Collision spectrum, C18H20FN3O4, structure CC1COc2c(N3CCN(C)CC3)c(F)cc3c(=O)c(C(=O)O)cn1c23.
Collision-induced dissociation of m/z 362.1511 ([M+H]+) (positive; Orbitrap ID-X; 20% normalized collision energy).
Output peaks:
strong (>30%): 318.161 362.151
medium (5-30%): 261.103
